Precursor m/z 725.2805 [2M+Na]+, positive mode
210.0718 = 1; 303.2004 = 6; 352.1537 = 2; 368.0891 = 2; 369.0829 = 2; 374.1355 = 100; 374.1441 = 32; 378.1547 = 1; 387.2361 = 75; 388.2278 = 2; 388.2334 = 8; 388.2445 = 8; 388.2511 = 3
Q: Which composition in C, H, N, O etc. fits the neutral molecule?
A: C21H21NO4
Q: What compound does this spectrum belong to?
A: 1-[4-(oxan-4-yl)benzoyl]-2,3-dihydro-1H-indole-3-carboxylic acid
Q: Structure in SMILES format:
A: C1CC(c2ccc(C(=O)N3CC(C(=O)O)c4ccccc43)cc2)CCO1
Q: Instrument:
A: Bruker timsTOF Pro 2
Q: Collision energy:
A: 20/40/60 eV combined
Q: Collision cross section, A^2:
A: 267.4
